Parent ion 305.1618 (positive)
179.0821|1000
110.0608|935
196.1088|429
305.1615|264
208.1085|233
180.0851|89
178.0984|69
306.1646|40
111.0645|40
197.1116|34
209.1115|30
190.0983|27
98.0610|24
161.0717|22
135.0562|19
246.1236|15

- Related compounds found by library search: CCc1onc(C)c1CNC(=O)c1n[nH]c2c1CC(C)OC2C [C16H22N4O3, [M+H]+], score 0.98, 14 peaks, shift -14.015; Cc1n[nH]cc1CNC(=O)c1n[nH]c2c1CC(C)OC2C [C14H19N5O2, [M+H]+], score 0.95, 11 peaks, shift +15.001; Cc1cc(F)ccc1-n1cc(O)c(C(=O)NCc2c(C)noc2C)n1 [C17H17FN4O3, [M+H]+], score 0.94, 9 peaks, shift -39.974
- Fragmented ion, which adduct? [M+H]+
- what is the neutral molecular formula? C15H20N4O3
- Annotated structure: Cc1noc(C)c1CNC(=O)c1n[nH]c2c1CC(C)OC2C
- Which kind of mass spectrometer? Bruker timsTOF Pro 2
- Which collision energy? 20 eV
- CCS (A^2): 179.3
